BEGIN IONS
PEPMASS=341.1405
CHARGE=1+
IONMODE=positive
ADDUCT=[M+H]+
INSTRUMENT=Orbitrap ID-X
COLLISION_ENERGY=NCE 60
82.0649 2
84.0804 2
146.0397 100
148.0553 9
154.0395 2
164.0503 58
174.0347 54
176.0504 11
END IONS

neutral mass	340.1336
candidate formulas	C18H17FN4O2 (-1.0 ppm), C13H17F5N4O (+2.9 ppm), C17H21FO6 (+3.0 ppm), C17H24O5S (-3.6 ppm); 31 CHNOPSFCl formulas within 5 ppm
formula	C18H17FN4O2
smiles	Cc1nc(C2CCCCN2C(=O)c2cnc3ccc(F)cc3c2)no1
